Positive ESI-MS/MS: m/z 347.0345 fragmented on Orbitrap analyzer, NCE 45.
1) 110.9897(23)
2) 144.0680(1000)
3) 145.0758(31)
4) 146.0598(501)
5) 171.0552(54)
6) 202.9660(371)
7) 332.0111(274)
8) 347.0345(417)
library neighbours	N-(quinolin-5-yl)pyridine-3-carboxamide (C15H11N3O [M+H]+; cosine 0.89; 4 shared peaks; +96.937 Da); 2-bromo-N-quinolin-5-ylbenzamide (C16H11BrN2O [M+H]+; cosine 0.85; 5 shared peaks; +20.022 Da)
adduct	[M+H]+
formula	C17H12Cl2N2O2
smiles	COc1c(Cl)cc(C(=O)Nc2cccc3ncccc23)cc1Cl
